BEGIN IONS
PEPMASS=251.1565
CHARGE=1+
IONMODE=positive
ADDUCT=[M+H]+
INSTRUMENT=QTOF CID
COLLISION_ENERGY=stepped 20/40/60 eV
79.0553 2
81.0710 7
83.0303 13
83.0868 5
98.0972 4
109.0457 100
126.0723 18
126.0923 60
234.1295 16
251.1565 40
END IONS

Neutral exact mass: 250.1481
Can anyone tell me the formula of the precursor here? C14H20FN2O+
For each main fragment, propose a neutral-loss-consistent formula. 126.0923 C7H12NO+; 126.0723 C7H9FN+; 109.0457 C7H6F+
Determine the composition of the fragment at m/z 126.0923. C7H12NO+
Assign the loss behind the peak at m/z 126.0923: C7H8FN
Are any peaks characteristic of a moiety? 109.0457 = fluorobenzyl
Suggest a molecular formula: C14H19FN2O
Degrees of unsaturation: 6
Functional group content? amide, primary amine, benzene ring, aryl fluoride
Output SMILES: C1CC(N)CC(C(=O)NCc2cccc(F)c2)C1
